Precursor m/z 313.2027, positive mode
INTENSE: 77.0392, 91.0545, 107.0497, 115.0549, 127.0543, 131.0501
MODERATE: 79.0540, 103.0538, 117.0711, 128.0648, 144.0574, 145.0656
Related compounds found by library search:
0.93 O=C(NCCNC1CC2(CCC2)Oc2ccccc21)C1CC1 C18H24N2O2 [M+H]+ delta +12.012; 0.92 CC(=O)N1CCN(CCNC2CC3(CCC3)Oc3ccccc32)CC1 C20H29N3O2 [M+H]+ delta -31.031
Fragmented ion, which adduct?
[M+H]+
Write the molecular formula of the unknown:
C18H24N4O
What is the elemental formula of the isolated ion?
C18H25N4O+
Can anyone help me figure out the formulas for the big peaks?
145.0656 C10H9O+; 131.0501 C9H7O+; 127.0543 C10H7+; 117.0711 C9H9+; 115.0549 C9H7+; 107.0497 C7H7O+; 91.0545 C7H7+; 77.0392 C6H5+
Q: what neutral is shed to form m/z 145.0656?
C8H16N4
Proposed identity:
N-[4-(1H-1,2,4-triazol-1-yl)butan-2-yl]-3,4-dihydrospiro[1-benzopyran-2,1'-cyclobutan]-4-amine
Write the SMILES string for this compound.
CC(CCn1cncn1)NC1CC2(CCC2)Oc2ccccc21
Instrument:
Bruker timsTOF Pro 2
CE:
60 eV
Collision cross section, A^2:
172.4
